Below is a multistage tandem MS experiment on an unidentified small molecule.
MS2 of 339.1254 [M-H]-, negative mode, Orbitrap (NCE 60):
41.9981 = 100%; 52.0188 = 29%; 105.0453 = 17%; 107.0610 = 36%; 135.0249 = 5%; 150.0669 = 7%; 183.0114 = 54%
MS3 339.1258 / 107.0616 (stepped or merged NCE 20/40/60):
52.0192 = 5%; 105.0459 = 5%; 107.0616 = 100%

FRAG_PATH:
C18H16FN4O2-, minus C12H9FN2O2 gives C6H7N2-
Formula	C18H17FN4O2
Smiles	O=C(NCCc1coc(-c2ccc(F)cc2)n1)c1n[nH]c2c1CCC2
